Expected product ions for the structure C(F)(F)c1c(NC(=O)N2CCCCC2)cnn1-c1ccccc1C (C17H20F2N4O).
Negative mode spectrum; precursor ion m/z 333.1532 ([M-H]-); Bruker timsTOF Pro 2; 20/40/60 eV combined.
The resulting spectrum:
154.054 [55]
169.065 [32]
232.087 [21]
238.098 [43]
258.142 [106]
265.144 [41]
266.129 [104]
285.149 [21]
285.157 [20]
293.140 [360]
333.153 [999]
